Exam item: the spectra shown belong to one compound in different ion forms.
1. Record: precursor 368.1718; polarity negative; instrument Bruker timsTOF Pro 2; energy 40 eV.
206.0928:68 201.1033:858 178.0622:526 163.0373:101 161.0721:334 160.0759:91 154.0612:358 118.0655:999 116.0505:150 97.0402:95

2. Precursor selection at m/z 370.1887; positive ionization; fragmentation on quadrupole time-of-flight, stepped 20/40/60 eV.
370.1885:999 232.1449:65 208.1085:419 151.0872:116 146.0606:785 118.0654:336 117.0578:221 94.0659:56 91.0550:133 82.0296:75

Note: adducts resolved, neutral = 369.1791 from 368.1718 as [M-H]-; 369.1814 from 370.1887 as [M+H]+.
- What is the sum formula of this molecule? C19H23N5O3
- Which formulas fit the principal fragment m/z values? from the [M+H]+ precursor, 208.1085 C10H14N3O2+; 146.0606 C9H8NO+; 118.0654 C8H8N+; 117.0578 C8H7N+; 82.0296 C4H4NO+
- Structure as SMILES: Cn1c(N2CCC(NC(=O)c3cccnc3C3CC3)C2)cc(=O)n(C)c1=O
